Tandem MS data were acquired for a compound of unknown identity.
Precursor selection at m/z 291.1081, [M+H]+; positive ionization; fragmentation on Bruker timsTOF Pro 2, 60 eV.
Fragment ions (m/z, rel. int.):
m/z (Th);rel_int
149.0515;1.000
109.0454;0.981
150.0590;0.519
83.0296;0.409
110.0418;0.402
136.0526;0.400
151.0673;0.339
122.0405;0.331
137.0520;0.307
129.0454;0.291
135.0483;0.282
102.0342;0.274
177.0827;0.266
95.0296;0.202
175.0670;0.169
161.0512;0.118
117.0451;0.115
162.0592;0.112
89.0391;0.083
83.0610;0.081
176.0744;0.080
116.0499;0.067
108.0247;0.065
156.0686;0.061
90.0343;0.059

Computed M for [M+H]+: 291.1081 - 1.0073 = 290.1008
Candidates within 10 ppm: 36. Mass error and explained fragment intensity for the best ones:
C14H15FN4S +2.3 ppm, 89%
C12H17F2N2O2P +4.3 ppm, 91%
C11H13F3N4O2 +6.1 ppm, 91%
C16H16ClFN2 +7.6 ppm, 89%
C16H13F3N2 -7.8 ppm, 89%
While C14H15FN4S and C11H13F3N4O2 explain an equal share of the peaks, the assignment goes to C14H15FN4S (+2.3 ppm, RDBE 9).
The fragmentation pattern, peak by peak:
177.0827 C10H10FN2+, loss of C4H6N2S
175.0670 C10H8FN2+, loss of C4H8N2S
161.0512 C9H6FN2+, loss of C5H10N2S
151.0673 C8H8FN2+, loss of C6H8N2S
150.0590 C8H7FN2+, loss of C6H9N2S
149.0515 C8H6FN2+, loss of C6H10N2S
137.0520 C7H6FN2+, loss of C7H10N2S
129.0454 C8H5N2+, loss of C6H11FN2S
109.0454 C7H6F+, loss of C7H10N4S; fluorobenzyl
Parts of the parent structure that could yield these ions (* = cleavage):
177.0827 *Cc1nc2c(F)cccc2n1CC
175.0670 *Cc1nc2c(F)cccc2n1CC
161.0512 *c1nc2c(F)cccc2n1CC
137.0520 *c1nc2c(F)cccc2n1*
Match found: C14H15FN4S / CCn1c(CSc2nccn2C)nc2c(F)cccc21
